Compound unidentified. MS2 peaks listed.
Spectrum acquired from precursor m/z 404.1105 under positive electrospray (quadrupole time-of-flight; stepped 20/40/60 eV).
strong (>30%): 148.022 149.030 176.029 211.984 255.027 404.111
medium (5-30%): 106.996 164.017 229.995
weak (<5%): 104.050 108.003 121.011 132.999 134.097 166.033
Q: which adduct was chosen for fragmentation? [M+H]+. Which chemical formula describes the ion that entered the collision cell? C19H22N3O3S2+. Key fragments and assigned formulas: 211.984 C8H6NO2S2+, 149.030 C8H7NS+, 148.022 C8H6NS+. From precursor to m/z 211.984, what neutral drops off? C11H16N2O. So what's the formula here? C19H21N3O3S2. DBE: 11. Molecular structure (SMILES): Cc1ccc(C)c(NC(=O)CN(C)S(=O)(=O)c2ccc3nc(C)sc3c2)c1. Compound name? N-(2,5-dimethylphenyl)-2-(N-methyl-2-methyl-1,3-benzothiazole-6-sulfonamido)acetamide.
